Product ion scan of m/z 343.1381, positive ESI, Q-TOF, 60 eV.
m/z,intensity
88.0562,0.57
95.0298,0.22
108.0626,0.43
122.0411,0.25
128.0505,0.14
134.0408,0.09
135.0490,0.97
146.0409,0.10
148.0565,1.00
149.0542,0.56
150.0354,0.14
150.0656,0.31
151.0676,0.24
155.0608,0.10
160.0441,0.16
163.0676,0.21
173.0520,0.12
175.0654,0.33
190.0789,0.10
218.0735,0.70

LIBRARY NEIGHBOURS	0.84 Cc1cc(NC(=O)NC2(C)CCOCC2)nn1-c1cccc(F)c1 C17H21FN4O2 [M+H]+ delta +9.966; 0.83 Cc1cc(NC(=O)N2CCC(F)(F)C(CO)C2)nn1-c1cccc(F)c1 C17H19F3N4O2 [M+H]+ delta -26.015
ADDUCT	[M+H]+
CANDIDATE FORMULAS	C15H17F3N4O2 (+1.4 ppm), C12H24ClFN4O2S (+4.6 ppm), C8H14F4N10O (+5.9 ppm), C21H15FN4 (+8.0 ppm), C13H25F2N2O2PS (-10.0 ppm); 70 CHNOPSFCl formulas within 10 ppm
FORMULA	C15H17F3N4O2
SMILES	Cc1cc(NC(=O)N(CCO)CC(F)F)nn1-c1cccc(F)c1
